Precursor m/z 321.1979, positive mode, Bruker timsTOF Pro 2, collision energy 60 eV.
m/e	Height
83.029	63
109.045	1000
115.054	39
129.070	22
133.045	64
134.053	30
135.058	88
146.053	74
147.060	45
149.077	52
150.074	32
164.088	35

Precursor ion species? [M+H]+
Which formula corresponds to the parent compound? C18H25FN2O2
Structure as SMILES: CCOC(C(=O)N1CCC(c2ccc(F)cc2)C(N)C1)C1CC1
Common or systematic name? rac-1-[(3R,4R)-3-amino-4-(4-fluorophenyl)piperidin-1-yl]-2-cyclopropyl-2-ethoxyethan-1-one
